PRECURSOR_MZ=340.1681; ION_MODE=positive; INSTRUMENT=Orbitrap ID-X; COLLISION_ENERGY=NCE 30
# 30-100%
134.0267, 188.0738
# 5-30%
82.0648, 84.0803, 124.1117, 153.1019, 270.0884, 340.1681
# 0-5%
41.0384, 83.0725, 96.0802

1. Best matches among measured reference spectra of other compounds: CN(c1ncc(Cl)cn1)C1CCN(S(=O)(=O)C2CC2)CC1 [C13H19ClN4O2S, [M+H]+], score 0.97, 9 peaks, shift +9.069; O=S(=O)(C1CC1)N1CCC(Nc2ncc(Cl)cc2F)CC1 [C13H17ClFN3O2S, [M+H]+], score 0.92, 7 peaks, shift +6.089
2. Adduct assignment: [M+H]+
3. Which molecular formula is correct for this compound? C16H25N3O3S
4. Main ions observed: 188.0738 C8H14NO2S+, 153.1019 C8H13N2O+, 134.0267 C4H8NO2S+, 84.0803 C5H10N+, 83.0725 C5H9N+, 82.0648 C5H8N+
5. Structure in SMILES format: CC(C)(C)c1ccc(OCC2CCN(S(=O)(=O)C3CC3)C2)nn1
